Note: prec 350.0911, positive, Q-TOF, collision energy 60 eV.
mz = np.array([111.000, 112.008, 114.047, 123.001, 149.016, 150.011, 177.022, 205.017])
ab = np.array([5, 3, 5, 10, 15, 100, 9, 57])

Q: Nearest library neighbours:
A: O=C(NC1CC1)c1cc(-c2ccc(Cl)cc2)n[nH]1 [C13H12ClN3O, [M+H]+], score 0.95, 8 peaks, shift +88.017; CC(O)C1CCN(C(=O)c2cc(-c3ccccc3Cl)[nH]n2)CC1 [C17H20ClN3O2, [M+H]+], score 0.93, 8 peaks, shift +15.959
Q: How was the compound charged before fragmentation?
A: [M+H]+
Q: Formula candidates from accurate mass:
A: C9H13ClF5N7 (-0.8 ppm), C16H16ClN3O4 (+2.5 ppm), C13H13FN7O2P (-4.1 ppm), C11H16ClF4N3O3 (+6.3 ppm); 100 CHNOPSFCl formulas within 10 ppm
Q: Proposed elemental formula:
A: C16H16ClN3O4
Q: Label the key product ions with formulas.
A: 205.017 C10H6ClN2O+; 177.022 C9H6ClN2+; 111.000 C6H4Cl+
Q: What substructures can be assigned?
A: carboxylic acid, amide, benzene ring, morpholine, pyrazole, aryl chloride
Q: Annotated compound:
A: 2-{4-[3-(4-chlorophenyl)-1H-pyrazole-5-carbonyl]morpholin-2-yl}acetic acid
Q: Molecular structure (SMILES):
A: O=C(O)CC1CN(C(=O)c2cc(-c3ccc(Cl)cc3)n[nH]2)CCO1
